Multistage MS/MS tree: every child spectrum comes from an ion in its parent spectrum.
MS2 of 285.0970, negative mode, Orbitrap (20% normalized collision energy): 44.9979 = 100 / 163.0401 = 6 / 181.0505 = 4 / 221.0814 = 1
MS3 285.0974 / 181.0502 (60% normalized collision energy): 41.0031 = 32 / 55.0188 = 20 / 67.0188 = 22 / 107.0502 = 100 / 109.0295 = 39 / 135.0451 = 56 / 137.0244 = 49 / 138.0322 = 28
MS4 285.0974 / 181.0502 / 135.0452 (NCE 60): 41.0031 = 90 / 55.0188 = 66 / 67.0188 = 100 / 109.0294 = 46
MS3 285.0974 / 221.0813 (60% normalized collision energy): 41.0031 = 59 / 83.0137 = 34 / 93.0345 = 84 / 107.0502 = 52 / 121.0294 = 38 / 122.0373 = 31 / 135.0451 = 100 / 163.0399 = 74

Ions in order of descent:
C13H17O7-, minus C4H8O3 gives C9H9O4-, minus CH2O2 gives C8H7O2-
C13H17O7-, minus CH4O3 gives C12H13O4-
Identify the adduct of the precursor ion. [M+HCOO]-
Composition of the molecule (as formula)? C12H16O5
Predicted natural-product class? Terpenoids / Meroterpenoids / Miscellaneous meroterpenoids
Tentative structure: CC(C)(O)C1OC1C1=CC(=O)C2(C)OC2C1O
Identified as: Acremine I
